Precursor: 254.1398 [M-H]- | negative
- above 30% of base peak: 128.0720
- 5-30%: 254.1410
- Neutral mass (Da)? 255.1471
- What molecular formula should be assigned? C13H21NO4
- Label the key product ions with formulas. 128.0720 C6H10NO2-
- what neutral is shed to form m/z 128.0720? C7H10O2
- Groups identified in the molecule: carboxylic acid, amide, methoxy, piperidine
- SMILES: COC1(CC(=O)N2CCCCC2C(=O)O)CCC1
- Instrument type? Bruker timsTOF Pro 2
- CE: 20/40/60 eV combined
- CCS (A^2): 162.4
